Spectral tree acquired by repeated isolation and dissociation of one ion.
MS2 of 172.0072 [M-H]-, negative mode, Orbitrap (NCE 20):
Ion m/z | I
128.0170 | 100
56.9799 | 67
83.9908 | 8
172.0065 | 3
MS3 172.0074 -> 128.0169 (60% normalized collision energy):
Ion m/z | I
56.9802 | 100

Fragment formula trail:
C6H6NO3S- -(CO2)-> C5H6NOS-
Q: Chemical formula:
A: C6H7NO3S
Q: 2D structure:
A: CC(O)c1ncc(C(=O)O)s1
